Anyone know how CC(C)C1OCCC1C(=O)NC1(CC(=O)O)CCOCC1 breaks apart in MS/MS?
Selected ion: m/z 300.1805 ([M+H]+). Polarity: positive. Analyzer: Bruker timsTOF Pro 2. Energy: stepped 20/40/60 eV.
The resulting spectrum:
300.1810 100 C15H26NO5+
282.1704 38 C15H24NO4+
160.0974 88 C7H14NO3+
158.1181 58 C8H16NO2+
143.0709 14 C7H11O3+
142.0884 12 C7H12NO2+
141.0916 39 C8H13O2+
140.1074 30 C8H14NO+
125.0603 30 C7H9O2+
113.0968 20 C7H13O+
113.0603 30 C6H9O2+
100.0764 24 C5H10NO+
97.1018 6 C7H13+
95.0863 34 C7H11+
83.0499 9 C5H7O+
79.0550 13 C6H7+
77.0393 10 C6H5+
71.0498 14 C4H7O+
69.0707 7 C5H9+
69.0343 32 C4H5O+
